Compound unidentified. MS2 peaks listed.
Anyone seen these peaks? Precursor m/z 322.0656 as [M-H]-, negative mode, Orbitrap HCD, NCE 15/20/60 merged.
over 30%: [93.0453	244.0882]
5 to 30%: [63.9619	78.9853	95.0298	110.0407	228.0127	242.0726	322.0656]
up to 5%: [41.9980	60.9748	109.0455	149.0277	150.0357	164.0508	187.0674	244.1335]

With [M-H]- as the ion type, we get M = 322.0656 + 1.0073 = 323.0729.
The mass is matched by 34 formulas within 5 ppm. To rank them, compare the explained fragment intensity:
C8H15FN7O2PS -0.3 ppm, 99%
C14H14FN3O3S -3.4 ppm, 99%
C17H13N3O2S +0.1 ppm, 93%
Equal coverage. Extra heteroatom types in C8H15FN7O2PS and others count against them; C14H14FN3O3S stands (-3.4 ppm, RDBE 9).
Product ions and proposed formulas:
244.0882 C13H11FN3O-, loss of CH2O2S
242.0726 C13H9FN3O-, loss of CH4O2S
150.0357 C8H5FNO-, loss of C6H8N2O2S
110.0407 C6H5FN-, loss of C8H8N2O3S
95.0298 C6H4F-, loss of C8H9N3O3S
93.0453 C5H5N2-, loss of C9H8FNO3S
78.9853 CH3O2S-, loss of C13H10FN3O
63.9619 O2S-, loss of C14H13FN3O
Q: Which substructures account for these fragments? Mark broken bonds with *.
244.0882 *N(CC(=O)Nc1cccnc1)c1cccc(F)c1
242.0726 *N(CC(=O)Nc1cccnc1)c1cccc(F)c1
150.0357 *C(=O)CN(*)c1cccc(F)c1
110.0407 *N(*)c1cccc(F)c1
So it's CS(=O)(=O)N(CC(=O)Nc1cccnc1)c1cccc(F)c1, which fits C14H14FN3O3S.
